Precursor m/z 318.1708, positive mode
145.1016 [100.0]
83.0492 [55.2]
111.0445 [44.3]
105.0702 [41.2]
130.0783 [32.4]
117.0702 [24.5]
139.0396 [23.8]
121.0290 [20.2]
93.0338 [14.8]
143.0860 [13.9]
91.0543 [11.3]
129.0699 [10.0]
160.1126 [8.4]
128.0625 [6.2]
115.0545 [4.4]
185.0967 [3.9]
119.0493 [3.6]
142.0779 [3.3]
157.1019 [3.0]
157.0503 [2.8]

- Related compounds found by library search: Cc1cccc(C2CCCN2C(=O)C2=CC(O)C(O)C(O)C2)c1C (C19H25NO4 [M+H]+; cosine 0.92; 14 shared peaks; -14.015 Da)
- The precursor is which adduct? [M+H]+
- Monoisotopic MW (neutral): 317.1627
- Formula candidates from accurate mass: C18H23NO4 (+2.6 ppm), C13H24ClN5O2 (+5.3 ppm), C8H22ClF2N9 (-6.2 ppm), C18H24ClN3 (-7.4 ppm); 25 CHNOPSFCl formulas within 10 ppm
- Determine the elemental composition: C18H23NO4
- Which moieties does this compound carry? amide; alcohol; benzene ring; pyrrolidine
- In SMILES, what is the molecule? Cc1ccccc1C1CCCN1C(=O)C1=CC(O)C(O)C(O)C1
- Which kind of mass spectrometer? Bruker timsTOF Pro 2
- Energy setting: 40 eV
- Collision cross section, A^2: 171.4
